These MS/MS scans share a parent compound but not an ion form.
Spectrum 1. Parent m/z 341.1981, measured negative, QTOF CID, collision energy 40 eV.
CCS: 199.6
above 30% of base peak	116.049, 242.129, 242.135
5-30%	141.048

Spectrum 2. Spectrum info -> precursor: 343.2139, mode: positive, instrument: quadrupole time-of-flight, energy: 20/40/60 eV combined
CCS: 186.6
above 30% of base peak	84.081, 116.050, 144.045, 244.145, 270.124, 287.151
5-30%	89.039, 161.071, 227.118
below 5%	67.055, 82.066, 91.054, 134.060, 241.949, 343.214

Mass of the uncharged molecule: 342.2054 from 341.1981 as [M-H]-; 342.2066 from 343.2139 as [M+H]+.
Formula: C19H26N4O2
Fragments: from the [M-H]- precursor, 242.129 C14H16N3O-; 116.049 C8H6N-
Smiles: CC(C)(C)NC(=O)N1CCC(NC(=O)c2cccc(CC#N)c2)CC1
Name: N-tert-butyl-4-[3-(cyanomethyl)benzamido]piperidine-1-carboxamide
